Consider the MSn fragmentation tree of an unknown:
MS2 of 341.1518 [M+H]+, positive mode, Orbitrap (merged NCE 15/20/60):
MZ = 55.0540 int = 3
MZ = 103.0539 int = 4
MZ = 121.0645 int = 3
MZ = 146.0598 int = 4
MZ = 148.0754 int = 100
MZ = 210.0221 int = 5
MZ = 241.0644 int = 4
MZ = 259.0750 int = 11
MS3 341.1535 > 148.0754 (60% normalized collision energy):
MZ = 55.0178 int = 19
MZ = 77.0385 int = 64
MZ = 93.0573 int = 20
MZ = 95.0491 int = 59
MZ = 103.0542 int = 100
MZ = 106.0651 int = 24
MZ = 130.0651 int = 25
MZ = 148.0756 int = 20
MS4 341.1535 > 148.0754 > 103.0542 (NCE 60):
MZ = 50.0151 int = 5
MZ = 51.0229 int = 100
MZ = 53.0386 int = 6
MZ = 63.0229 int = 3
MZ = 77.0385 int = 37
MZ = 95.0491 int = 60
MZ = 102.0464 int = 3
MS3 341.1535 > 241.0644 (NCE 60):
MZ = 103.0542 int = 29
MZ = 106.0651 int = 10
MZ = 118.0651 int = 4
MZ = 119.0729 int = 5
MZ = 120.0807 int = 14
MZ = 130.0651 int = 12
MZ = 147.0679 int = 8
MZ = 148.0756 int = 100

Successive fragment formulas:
C16H25N2O4S+ -(C7H15NO3S)-> C9H10NO+ -(CH3NO)-> C8H7+
C16H25N2O4S+ -(C6H12O)-> C10H13N2O3S+
- what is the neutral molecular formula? C16H24N2O4S
- Which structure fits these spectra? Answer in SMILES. CN(C1CCCCC1)S(=O)(=O)Nc1cccc(CCC(=O)O)c1
- Identify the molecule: 3-(3-{[cyclohexyl(methyl)sulfamoyl]amino}phenyl)propanoic acid
